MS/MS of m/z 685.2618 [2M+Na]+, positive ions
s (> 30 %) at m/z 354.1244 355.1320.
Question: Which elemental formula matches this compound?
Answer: C17H21N3O2S
Question: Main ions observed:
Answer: 354.1244 C17H21N3NaO2S+
Question: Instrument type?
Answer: Bruker timsTOF Pro 2
Question: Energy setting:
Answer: 20 eV
Question: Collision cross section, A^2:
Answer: 251.8
